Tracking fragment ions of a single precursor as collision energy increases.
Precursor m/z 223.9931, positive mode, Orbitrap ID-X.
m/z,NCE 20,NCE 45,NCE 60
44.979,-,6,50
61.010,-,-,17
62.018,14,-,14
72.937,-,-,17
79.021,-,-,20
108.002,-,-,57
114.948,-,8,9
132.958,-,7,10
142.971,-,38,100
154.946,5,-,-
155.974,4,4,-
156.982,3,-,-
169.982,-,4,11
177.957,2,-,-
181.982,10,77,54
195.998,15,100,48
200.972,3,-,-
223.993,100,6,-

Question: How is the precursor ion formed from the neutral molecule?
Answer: [M+H-H2O]+
Question: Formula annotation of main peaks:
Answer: 195.998 C9H7ClNS+, 181.982 C8H5ClNS+, 169.982 C7H5ClNS+
Question: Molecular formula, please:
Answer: C10H8ClNO2S
Question: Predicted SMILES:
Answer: O=C(O)CCc1nc2cc(Cl)ccc2s1
